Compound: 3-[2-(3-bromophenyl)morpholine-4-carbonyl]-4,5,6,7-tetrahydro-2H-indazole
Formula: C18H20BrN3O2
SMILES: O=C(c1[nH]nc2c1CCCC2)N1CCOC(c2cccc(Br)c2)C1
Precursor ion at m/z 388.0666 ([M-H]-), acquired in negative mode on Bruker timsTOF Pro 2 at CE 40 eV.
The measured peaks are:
<productMz>121.076 165.068 190.099 196.961</productMz>
<relInt>1.00 0.24 0.38 0.12</relInt>
<label>"C7H9N2-" "C8H9N2O2-" "C10H12N3O-" "C8H6BrO-"</label>
CCS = 200.3
